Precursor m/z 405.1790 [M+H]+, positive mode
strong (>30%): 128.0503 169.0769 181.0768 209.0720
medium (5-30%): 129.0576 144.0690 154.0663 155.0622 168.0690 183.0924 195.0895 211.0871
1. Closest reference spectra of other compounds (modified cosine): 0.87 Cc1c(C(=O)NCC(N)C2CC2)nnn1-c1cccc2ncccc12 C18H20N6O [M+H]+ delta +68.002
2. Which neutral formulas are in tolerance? C20H20N8O2 (+2.0 ppm), C18H25N6O3P (-2.1 ppm), C20H28N4OS2 (+3.1 ppm), C15H31Cl2FN4O3 (-9.9 ppm); 129 CHNOPSFCl formulas within 10 ppm
3. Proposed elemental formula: C20H20N8O2
4. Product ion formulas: 195.0895 C8H11N4O2+, 129.0576 C9H7N+, 128.0503 C9H6N+
5. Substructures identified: amide; benzene ring; pyridine; piperidine
6. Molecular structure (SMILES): Cc1c(C(=O)N2CCCC(c3nc(=O)[nH][nH]3)C2)nnn1-c1cccc2cccnc12
7. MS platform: Bruker timsTOF Pro 2
8. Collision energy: 60 eV
9. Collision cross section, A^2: 186.6
